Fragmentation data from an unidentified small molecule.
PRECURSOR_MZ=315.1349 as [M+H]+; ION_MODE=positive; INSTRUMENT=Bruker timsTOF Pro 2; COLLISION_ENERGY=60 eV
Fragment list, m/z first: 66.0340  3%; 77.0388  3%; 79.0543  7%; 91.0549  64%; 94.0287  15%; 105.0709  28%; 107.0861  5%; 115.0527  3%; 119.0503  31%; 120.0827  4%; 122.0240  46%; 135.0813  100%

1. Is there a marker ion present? 91.0549 = benzyl/tropylium, 77.0388 = phenyl
2. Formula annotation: C17H18N2O4
3. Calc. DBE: 10
4. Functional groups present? ester; amide; phenol; methoxy; benzene ring; pyridine
5. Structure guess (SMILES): COC(=O)CC(NC(=O)c1cccnc1O)c1ccc(C)cc1
6. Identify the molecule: methyl 3-[(2-hydroxypyridin-3-yl)formamido]-3-(4-methylphenyl)propanoate
